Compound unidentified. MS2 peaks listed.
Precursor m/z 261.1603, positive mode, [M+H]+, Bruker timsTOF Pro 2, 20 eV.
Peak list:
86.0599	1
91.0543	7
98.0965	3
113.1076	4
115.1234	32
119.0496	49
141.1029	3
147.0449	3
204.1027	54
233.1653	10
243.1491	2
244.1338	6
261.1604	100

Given [M+H]+, one obtains M = 261.1603 - 1.0073 = 260.1530 Da.
10 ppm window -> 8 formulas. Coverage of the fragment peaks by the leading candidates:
C8H20N8S -0.5 ppm, 63%
C15H20N2O2 +2.1 ppm, 100%
C10H21ClN6 +5.4 ppm, 85%
C8H17FN8O +8.0 ppm, 40%
Evidence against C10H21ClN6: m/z 233.1653 is matched only by C14H21N2O+ from C15H20N2O2.
Fragment-based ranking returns C15H20N2O2; error = +2.1 ppm, RDBE = 7.
Diagnostic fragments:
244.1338 C15H18NO2+, loss of ammonia (H3N)
233.1653 C14H21N2O+, loss of carbon monoxide (CO)
204.1027 C12H14NO2+, loss of C3H7N
119.0496 C8H7O+, loss of C7H14N2O
115.1234 C6H15N2+, loss of C9H6O2
113.1076 C6H13N2+, loss of C9H8O2
98.0965 C6H12N+, loss of C9H9NO2
91.0543 C7H7+, loss of C8H14N2O2; benzyl/tropylium
Substructures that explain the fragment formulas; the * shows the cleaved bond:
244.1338 *C(C)CN(CC(*)C)C(=O)C1Cc2ccccc2O1
119.0496 *C1Cc2ccccc2O1
115.1234 *N1CC(C)NC(C)C1
113.1076 *N1CC(C)NC(C)C1
Confirmed: CC1CN(C(=O)C2Cc3ccccc3O2)CC(C)N1 (C15H20N2O2).
